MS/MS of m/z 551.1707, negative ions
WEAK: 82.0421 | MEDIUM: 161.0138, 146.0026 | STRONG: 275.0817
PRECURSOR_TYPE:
[2M-H]-
Anyone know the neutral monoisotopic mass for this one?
276.0892
What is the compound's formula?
C9H16N4O4S
Interpreted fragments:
275.0817 C9H15N4O4S-; 161.0138 C3H5N4O2S-; 146.0026 C3H4N3O2S-
Name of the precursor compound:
(2S,3S)-3-methyl-2-(2-methyl-2H-1,2,3-triazole-4-sulfonamido)pentanoic acid
Which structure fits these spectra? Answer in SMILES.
CCC(C)C(NS(=O)(=O)c1cnn(C)n1)C(=O)O
Instrument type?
Bruker timsTOF Pro 2
CE:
20/40/60 eV combined
CCS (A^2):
215.5
